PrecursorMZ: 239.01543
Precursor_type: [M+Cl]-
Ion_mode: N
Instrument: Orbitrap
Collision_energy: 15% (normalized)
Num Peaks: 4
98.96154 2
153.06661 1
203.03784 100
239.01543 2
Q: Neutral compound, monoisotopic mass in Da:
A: 204.0456
Q: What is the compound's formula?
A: C8H12O4S
Q: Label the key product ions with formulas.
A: 203.03784 C8H11O4S-
Q: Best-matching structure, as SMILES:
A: C1CS(=O)(=O)C2CCC1(C(=O)O)C2
